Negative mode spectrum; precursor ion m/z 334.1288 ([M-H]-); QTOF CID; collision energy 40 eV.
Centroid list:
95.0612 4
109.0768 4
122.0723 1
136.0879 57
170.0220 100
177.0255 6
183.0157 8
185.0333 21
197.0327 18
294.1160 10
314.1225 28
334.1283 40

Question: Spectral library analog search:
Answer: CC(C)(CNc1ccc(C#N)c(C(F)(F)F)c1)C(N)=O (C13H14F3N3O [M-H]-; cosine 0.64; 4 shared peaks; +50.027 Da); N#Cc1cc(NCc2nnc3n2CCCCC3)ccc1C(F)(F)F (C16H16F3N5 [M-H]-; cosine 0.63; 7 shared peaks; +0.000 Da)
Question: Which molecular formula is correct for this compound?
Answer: C16H16F3N5
Question: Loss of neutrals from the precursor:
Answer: FH (hydrogen fluoride) to 314.1225
Question: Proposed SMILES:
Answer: N#Cc1cc(C(F)(F)F)ccc1NCc1nnc2n1CCCCC2
